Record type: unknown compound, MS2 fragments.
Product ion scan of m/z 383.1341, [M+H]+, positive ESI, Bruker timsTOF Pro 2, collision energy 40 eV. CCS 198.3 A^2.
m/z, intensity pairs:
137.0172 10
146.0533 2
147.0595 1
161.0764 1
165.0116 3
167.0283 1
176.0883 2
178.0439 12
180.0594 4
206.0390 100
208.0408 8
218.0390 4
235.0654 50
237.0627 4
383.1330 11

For [M+H]+ the neutral molecule weighs 383.1341 - 1.0073 = 382.1268.
formula_candidates=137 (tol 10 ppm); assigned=C20H19FN4OS; error=+1.2 ppm; rdbe=13
My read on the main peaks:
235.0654 C10H11N4OS+, loss of C10H9F
218.0390 C10H8N3OS+, loss of C10H12FN
208.0408 C8H8N4OS+, loss of C12H12F
206.0390 C9H8N3OS+, loss of C11H12FN
180.0594 C8H10N3S+, loss of C12H10FNO
178.0439 C8H8N3S+, loss of C12H12FNO
Substructure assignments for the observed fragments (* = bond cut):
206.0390 *C(=O)c1sc2nc(C)nc(N)c2c1C
180.0594 *c1sc2nc(C)nc(N)c2c1C
178.0439 *c1sc2nc(C)nc(N)c2c1C
Solution: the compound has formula C20H19FN4OS and SMILES c1(N)nc(C)nc2sc(C(=O)N3CC=C(c4ccccc4F)CC3)c(C)c12.
